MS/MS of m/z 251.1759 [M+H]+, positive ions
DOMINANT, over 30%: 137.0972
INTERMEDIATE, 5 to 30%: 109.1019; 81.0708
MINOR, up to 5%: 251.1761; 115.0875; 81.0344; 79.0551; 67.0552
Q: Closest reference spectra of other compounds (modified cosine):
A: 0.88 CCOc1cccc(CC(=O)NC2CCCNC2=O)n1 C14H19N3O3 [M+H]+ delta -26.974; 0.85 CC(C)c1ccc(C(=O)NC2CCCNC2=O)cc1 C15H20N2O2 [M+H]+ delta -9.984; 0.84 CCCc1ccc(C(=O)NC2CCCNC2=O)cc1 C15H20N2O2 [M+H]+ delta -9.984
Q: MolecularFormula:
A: C14H22N2O2
Q: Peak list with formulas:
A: 137.0972 C9H13O+, 109.1019 C8H13+, 81.0708 C6H9+, 81.0344 C5H5O+, 67.0552 C5H7+
Q: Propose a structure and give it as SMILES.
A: CN(C(=O)C1=CCC(C)(C)CC1)C1CCNC1=O
Q: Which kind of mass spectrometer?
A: Bruker timsTOF Pro 2
Q: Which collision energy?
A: stepped 20/40/60 eV
Q: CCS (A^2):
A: 162.7
